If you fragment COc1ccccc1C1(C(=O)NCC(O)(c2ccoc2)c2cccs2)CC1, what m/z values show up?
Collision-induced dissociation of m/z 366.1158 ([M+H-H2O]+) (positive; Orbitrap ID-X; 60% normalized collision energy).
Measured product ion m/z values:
91.0538;100 C7H7+
107.0487;7 C7H7O+
115.0538;4 C9H7+
117.0694;5 C9H9+
119.0851;12 C9H11+
129.0694;3 C10H9+
132.0565;7 C9H8O+
147.0800;24 C10H11O+
